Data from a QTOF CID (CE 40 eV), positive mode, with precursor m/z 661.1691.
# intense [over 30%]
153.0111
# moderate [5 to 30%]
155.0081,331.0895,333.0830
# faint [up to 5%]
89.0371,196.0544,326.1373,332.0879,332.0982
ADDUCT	[2M+H]+
NEUTRAL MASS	330.0805
FORMULA	C14H19ClN2O3S
SMILES	Cc1ccc(C(=O)N(CCNS(C)(=O)=O)C2CC2)c(Cl)c1
NAME	2-chloro-N-cyclopropyl-N-(2-methanesulfonamidoethyl)-4-methylbenzamide
